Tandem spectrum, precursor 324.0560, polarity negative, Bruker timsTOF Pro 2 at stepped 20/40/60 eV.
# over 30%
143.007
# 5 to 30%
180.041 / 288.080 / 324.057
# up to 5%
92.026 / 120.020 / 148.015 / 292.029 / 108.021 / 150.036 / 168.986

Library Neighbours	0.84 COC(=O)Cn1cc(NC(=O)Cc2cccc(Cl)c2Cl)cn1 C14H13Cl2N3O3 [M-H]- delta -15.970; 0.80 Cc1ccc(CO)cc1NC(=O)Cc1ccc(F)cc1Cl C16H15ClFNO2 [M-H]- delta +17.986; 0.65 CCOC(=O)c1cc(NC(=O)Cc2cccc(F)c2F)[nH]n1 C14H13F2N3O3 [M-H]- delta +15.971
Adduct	[M-H]-
Neutral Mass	325.0629
Formula	C14H13ClFN3O3
Precursor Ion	C14H12ClFN3O3-
Fragments	288.080 C14H11FN3O3-, 180.041 C7H6N3O3-, 143.007 C7H5ClF-, 120.020 C5H2N3O-, 92.026 C4H2N3-
Neutral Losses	ClH (hydrogen chloride) to 288.080
Groups	ester, amide, methoxy, benzene ring, pyrazole, aryl fluoride, aryl chloride
Smiles	COC(=O)Cn1cc(NC(=O)Cc2ccc(F)cc2Cl)cn1
